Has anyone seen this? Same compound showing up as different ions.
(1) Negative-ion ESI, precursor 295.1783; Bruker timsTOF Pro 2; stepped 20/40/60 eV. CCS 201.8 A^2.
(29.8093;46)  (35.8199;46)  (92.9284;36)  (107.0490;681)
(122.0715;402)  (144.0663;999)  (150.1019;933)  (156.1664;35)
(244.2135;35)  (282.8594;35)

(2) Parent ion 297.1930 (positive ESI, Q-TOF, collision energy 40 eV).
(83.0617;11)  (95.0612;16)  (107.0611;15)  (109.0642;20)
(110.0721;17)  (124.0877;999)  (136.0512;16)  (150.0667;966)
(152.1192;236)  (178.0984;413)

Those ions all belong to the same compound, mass 296.1856 from 295.1783 as [M-H]-; 296.1857 from 297.1930 as [M+H]+.
formula	C14H24N4O3
fragments	from the [M-H]- precursor, 150.1019 C8H12N3-, 144.0663 C6H10NO3-, 122.0715 C6H8N3-
smiles	C1CCC1c1cc(NC(=O)NC(CO)CCOC)n(C)n1
name	1-(3-cyclobutyl-1-methyl-1H-pyrazol-5-yl)-3-(1-hydroxy-4-methoxybutan-2-yl)urea
